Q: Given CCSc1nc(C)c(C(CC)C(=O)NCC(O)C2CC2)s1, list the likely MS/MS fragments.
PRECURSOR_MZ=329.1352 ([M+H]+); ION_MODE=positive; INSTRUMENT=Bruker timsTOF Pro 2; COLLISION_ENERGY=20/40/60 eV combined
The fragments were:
over 30%: 172.026, 329.137. 5 to 30%: 158.010, 186.041, 200.057, 311.126. up to 5%: 96.082, 113.043, 139.046, 143.994, 157.002, 228.052.
Ion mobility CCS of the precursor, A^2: 184.6
